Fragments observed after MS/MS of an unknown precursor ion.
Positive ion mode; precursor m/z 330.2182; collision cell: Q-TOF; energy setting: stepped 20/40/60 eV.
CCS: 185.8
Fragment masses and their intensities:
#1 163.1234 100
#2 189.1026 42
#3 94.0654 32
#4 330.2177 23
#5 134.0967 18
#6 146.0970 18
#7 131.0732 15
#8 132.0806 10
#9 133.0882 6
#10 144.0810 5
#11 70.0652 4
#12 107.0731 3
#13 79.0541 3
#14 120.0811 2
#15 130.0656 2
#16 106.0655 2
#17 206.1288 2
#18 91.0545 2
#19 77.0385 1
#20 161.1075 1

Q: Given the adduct [M+H]+, what is the neutral mass? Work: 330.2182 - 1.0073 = 329.2109 Da.
Against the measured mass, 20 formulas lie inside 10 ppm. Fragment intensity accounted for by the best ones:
C12H27N9S -0.3 ppm, 79%
C19H27N3O2 +1.8 ppm, 98%
C12H24FN9O +6.5 ppm, 82%
C14H25F2N7 -9.2 ppm, 81%
C15H23N9 +10.0 ppm, 81%
Top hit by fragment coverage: C19H27N3O2 [+1.8 ppm, RDBE 8]
Observed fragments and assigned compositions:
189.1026 C11H13N2O+, loss of C8H15NO
163.1234 C10H15N2+, loss of C9H13NO2
146.0970 C10H12N+, loss of C9H16N2O2
134.0967 C9H12N+, loss of C10H16N2O2
132.0806 C9H10N+, loss of C10H18N2O2
131.0732 C9H9N+, loss of C10H19N2O2
94.0654 C6H8N+, loss of C13H20N2O2
These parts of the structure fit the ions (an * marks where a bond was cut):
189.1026 *C(=O)N1CCCC1c1cccc(C)n1
163.1234 *N1CCCC1c1cccc(C)n1
146.0970 *CCCC(*)c1cccc(C)n1
134.0967 *CCC(*)c1cccc(C)n1
We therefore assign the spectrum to Cc1cccc(C2CCCN2C(=O)NC2CCOC(C3CC3)C2)n1, a compound of formula C19H27N3O2.
